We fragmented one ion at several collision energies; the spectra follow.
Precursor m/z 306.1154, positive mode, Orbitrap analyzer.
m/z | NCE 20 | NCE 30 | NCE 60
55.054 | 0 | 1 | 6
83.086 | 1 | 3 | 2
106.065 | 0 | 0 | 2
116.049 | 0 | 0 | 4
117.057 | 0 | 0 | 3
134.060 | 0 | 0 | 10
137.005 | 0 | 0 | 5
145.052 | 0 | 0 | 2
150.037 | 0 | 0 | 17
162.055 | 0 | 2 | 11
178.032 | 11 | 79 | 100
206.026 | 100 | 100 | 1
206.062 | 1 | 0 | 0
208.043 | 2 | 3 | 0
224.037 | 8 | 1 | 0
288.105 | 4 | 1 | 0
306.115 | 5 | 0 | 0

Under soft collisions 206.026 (C10H8NO2S+) leads; under hard collisions 178.032 (C9H8NOS+) leads.
adduct: [M+H]+
fragments: 206.026 C10H8NO2S+, 178.032 C9H8NOS+, 162.055 C9H8NO2+
formula: C16H19NO3S
smiles: c1(=O)c([S+]([O-])C2CCCCC2)c(O)c2ccccc2n1C
